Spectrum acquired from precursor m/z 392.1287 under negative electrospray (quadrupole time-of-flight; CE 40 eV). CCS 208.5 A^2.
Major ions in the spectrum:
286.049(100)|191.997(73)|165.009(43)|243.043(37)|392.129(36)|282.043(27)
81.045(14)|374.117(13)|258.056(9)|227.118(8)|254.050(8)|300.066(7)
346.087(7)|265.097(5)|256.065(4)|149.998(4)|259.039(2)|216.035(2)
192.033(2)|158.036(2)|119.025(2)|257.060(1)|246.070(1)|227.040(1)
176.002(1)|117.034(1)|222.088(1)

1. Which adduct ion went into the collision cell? [M-H]-
2. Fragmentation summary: 286.049 C13H9ClN5O-; 282.043 C15H9ClN3O-; 191.997 C8H3ClN3O-
3. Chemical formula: C21H20ClN5O
4. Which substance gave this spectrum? N-(1-benzyl-7-chloro-1H-1,3-benzodiazol-2-yl)-1-ethyl-3-methyl-1H-pyrazole-5-carboxamide
5. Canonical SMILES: c1(C)cc(C(=O)Nc2nc3cccc(Cl)c3n2Cc2ccccc2)n(CC)n1
